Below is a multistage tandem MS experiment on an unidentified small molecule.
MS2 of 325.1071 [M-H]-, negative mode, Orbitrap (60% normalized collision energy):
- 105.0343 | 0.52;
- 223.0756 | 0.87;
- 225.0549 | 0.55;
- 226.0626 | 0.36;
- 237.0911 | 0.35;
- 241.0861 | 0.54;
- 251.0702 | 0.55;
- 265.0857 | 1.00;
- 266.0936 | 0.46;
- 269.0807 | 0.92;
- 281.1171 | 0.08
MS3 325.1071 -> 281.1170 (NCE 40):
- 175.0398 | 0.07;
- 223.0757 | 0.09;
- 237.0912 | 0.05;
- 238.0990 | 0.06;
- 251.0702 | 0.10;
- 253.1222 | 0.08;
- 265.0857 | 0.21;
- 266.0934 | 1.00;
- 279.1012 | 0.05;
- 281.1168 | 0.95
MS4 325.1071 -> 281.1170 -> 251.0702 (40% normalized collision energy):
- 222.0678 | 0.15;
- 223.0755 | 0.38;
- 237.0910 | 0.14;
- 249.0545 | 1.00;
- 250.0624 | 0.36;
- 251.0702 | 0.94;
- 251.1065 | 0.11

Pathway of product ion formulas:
C19H17O5- -(CO2)-> C18H17O3- -(C2H6)-> C16H11O3-
Molecular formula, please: C19H18O5
Based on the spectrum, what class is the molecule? Depsides and depsidones
From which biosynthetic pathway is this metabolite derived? Polyketides / Aromatic polyketides
Best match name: Unguinol
Structure, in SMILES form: CC=C(C)c1cc(O)c(C)c2c1Oc1cc(O)cc(C)c1C(=O)O2
